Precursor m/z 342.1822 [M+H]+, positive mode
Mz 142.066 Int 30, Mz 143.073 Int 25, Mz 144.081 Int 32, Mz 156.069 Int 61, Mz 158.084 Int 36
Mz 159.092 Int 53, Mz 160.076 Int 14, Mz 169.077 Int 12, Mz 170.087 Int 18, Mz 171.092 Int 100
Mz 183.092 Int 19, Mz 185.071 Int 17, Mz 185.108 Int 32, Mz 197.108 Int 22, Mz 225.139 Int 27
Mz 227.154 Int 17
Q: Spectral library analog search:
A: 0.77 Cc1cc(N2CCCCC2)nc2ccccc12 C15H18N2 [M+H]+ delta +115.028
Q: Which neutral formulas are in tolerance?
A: C16H24FN3O4 (-0.5 ppm), C10H25FN7O3P (+2.6 ppm), C19H23N3O3 (+2.9 ppm), C24H23NO (-8.9 ppm); 41 CHNOPSFCl formulas within 10 ppm
Q: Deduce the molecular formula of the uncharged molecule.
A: C19H23N3O3
Q: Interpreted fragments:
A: 225.139 C15H17N2+; 185.108 C12H13N2+; 171.092 C11H11N2+; 158.084 C10H10N2+; 156.069 C10H8N2+; 144.081 C10H10N+; 143.073 C10H9N+; 142.066 C10H8N+
Q: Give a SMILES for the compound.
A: CCOC(=O)c1cnc2ccc(C)cc2c1N1CCCC(C(N)=O)C1
Q: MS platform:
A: Bruker timsTOF Pro 2
Q: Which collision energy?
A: 60 eV
Q: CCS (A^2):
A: 180.2
